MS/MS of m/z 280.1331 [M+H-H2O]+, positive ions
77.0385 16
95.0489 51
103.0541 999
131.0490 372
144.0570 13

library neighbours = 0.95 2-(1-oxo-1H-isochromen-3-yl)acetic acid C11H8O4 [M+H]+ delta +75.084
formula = C18H19NO3
smiles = COc1ccc(C(O)CNC(=O)C=Cc2ccccc2)cc1
name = (-)-aegeline
main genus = Aegle
instrument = Orbitrap ID-X
collision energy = 60% (normalized)
